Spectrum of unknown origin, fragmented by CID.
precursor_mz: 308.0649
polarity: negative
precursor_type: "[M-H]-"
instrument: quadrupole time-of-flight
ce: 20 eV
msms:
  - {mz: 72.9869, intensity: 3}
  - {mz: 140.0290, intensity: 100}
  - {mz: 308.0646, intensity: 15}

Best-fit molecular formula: C12H15N5OS2. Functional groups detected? urea; thiazole. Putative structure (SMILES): Cc1nc(C)c(CNC(=O)Nc2nnc(C3CC3)s2)s1.
